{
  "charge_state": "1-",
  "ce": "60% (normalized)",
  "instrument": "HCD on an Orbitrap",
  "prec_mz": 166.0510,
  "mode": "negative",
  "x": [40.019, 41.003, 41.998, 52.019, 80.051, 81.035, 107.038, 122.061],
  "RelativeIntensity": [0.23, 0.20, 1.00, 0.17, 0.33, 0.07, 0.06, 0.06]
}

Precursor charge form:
[M-H]-
What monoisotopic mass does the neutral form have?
167.0582
Formula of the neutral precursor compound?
C8H9NO3
Identify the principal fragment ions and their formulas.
107.038 C6H5NO-, 80.051 C5H6N-, 41.998 CNO-
Key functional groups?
carboxylic acid; pyridine
Output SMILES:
Cc1cc(=O)[nH]c(C)c1C(=O)O
